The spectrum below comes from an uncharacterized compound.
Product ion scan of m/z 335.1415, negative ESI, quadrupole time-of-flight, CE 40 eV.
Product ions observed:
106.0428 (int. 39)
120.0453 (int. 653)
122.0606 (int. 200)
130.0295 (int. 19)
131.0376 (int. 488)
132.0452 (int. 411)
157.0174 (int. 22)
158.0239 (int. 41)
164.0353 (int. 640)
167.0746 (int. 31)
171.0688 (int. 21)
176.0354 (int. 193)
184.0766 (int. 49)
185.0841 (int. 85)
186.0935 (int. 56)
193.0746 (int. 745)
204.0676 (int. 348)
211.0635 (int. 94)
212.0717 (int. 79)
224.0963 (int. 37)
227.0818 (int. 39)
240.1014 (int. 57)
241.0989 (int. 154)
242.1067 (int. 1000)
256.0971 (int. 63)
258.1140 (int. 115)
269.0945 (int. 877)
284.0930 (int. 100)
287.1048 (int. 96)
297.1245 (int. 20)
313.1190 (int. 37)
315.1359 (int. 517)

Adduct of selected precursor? [M-H]-. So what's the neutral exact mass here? 336.1485. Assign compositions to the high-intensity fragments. 315.1359 C17H19N2O4-; 284.0930 C16H14NO4-; 258.1140 C15H16NO3-; 176.0354 C9H6NO3-; 132.0452 C8H6NO-; 131.0376 C8H5NO-; 122.0606 C7H8NO-; 120.0453 C7H6NO-. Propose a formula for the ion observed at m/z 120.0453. C7H6NO-. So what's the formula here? C17H21FN2O4. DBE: 8. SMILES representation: CCOC(=O)c1cc(NC(=O)C2CCN(C)C(=O)C2)c(F)cc1C.
